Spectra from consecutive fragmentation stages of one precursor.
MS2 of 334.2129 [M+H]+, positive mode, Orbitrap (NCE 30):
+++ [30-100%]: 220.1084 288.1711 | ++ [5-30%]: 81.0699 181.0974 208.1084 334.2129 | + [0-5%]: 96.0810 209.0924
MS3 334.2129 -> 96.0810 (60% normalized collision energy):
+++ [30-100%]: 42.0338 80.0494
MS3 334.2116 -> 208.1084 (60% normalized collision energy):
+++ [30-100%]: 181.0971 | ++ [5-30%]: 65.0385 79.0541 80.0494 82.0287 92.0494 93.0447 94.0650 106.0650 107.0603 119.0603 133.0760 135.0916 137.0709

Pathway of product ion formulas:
C18H28N3O3+ -(C12H18N2O3)-> C6H10N+
C18H28N3O3+ -(C8H14O)-> C10H14N3O2+
formula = C18H27N3O3
smiles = CCOC1(C)CCN(C(=O)c2cc(N3CCOCC3)ccn2)CC1
